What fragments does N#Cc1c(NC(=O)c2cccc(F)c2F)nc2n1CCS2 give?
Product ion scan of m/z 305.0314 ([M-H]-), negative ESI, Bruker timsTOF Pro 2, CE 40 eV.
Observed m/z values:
LESS ABUNDANT [5 to 30%]	73.0083 [C6H-]; 104.0123; 121.9807 [C4N3S-]; 163.9794 [C5N4OS-]; 164.9874 [C5HN4OS-]; 191.0031 [C7H3N4OS-]; 212.0265 [C11H3FN3O-]; 219.0297 [C12H3N4O-]; 245.0281 [C11H3F2N4O-]; 276.9993 [C11H3F2N4OS-]
ABUNDANT [over 30%]	93.0148 [C6H2F-]; 113.0203 [C6H3F2-]
